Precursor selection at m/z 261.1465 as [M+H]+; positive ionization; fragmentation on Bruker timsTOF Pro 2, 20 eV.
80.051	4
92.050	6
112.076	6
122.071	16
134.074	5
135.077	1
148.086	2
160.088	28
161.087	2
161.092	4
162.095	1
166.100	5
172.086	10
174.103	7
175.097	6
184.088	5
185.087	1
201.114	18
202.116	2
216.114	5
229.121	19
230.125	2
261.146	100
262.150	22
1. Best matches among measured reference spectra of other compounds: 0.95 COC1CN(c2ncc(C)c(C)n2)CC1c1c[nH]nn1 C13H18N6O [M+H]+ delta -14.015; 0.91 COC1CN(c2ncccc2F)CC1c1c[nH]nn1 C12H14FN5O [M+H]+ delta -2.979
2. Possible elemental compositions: C14H19F3O (+1.6 ppm), C12H16N6O (+2.6 ppm), C11H20F4O2 (-2.8 ppm), C12H24N2S2 (+4.4 ppm), C11H20N2O5 (+7.7 ppm); 13 CHNOPSFCl formulas within 10 ppm
3. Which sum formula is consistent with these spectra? C12H16N6O
4. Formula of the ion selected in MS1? C12H17N6O+
5. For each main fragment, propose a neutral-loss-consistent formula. 229.121 C11H13N6+, 174.103 C10H12N3+, 172.086 C10H10N3+, 160.088 C9H10N3+, 134.074 C7H8N3+, 122.071 C6H8N3+, 80.051 C5H6N+
6. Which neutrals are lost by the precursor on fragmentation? CH4O (methanol) to 229.121
7. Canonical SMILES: COC1CN(c2nccc(C)n2)CC1c1c[nH]nn1
